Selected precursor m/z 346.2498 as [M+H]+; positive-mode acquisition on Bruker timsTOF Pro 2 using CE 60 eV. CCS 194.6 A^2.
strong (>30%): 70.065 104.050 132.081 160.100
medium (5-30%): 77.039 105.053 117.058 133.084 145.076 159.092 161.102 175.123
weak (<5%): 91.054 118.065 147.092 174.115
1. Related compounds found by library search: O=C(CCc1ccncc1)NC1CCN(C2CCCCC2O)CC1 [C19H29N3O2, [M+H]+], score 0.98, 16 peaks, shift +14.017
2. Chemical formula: C20H31N3O2
3. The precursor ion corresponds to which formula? C20H32N3O2+
4. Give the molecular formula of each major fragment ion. 160.100 C10H12N2+, 132.081 C9H10N+, 104.050 C7H6N+
5. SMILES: COCC1CCN(C(=O)CCN2CCN(c3ccccc3)CC2)CC1
6. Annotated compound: 1-[4-(methoxymethyl)piperidin-1-yl]-3-(4-phenylpiperazin-1-yl)propan-1-one
